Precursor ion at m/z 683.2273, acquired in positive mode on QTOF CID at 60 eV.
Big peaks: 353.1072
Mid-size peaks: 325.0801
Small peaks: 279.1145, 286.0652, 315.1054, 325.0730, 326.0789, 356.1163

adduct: [2M+Na]+
formula: C18H16F2N2O2
fragments: 353.1072 C18H16F2N2NaO2+
